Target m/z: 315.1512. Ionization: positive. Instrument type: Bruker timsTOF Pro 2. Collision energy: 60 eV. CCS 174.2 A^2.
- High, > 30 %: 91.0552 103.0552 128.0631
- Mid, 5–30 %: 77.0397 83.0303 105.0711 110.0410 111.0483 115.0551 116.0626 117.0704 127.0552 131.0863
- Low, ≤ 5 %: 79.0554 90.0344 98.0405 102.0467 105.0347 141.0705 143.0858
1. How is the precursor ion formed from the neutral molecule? [M+H]+
2. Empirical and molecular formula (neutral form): C18H19FN2O2
3. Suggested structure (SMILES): O=C(NCc1cncc(F)c1)C1(c2ccccc2)CCOCC1
4. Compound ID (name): N-[(5-fluoropyridin-3-yl)methyl]-4-phenyloxane-4-carboxamide
